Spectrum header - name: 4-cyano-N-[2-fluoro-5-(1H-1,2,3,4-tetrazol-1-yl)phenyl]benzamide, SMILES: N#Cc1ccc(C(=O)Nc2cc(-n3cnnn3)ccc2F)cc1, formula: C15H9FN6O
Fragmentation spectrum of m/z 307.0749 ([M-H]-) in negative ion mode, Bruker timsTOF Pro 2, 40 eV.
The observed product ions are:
259.0614 29
258.0543 21
217.0391 20
176.0264 999
157.0276 34
156.0208 57
149.0397 98
133.0205 219
129.0328 33
128.0254 59
122.0292 124
113.0152 35
102.0349 542
101.0143 85
Collision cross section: 169.1
